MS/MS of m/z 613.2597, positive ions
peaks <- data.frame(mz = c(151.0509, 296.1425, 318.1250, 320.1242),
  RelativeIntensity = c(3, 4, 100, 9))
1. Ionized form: [2M+Na]+
2. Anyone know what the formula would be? C14H21N3O2S
3. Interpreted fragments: 318.1250 C14H21N3NaO2S+; 151.0509 C7H7N2O2+
4. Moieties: amide, thioether, pyrazole
5. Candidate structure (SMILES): CCSC1CCCC1NC(=O)c1cnn2c1OCCC2
6. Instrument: Bruker timsTOF Pro 2
7. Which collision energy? 40 eV
8. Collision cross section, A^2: 250.0
